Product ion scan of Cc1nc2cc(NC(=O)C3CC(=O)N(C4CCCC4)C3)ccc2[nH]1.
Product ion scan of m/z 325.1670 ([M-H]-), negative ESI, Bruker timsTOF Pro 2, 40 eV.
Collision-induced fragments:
strong (>30%): 145.065 146.073 325.167
medium (5-30%): 131.049 158.073 172.052 200.083 228.078 257.105
weak (<5%): 138.092 156.056 178.087 198.068 214.100
